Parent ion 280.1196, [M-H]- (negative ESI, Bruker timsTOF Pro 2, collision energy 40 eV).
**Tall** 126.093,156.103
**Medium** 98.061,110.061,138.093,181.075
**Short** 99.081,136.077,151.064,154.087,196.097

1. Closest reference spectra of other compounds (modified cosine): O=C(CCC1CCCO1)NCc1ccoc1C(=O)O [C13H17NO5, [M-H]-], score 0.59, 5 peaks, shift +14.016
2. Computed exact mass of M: 281.1263
3. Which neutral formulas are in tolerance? C15H23NS2 (-1.1 ppm), C14H19NO5 (+2.0 ppm), C11H20FNO6 (-2.1 ppm), C9H20ClN5O3 (+5.0 ppm), C12H24FNOS2 (-5.2 ppm); 15 CHNOPSFCl formulas within 10 ppm
4. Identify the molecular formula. C14H19NO5
5. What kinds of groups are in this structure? carboxylic acid; amide; furan
6. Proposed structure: CCC1OCCC1C(=O)N(C)Cc1ccc(C(=O)O)o1
